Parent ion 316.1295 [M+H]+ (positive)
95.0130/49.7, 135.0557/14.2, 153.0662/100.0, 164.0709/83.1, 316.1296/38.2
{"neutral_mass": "315.1219", "formula": "C16H17N3O4", "fragments": "164.0709 C9H10NO2+; 153.0662 C7H9N2O2+; 95.0130 C5H3O2+", "smiles": "CNC(=O)c1cc(OC2CCN(C(=O)c3ccco3)C2)ccn1", "instrument": "Bruker timsTOF Pro 2", "collision_energy": "20 eV", "ccs": "168.0"}
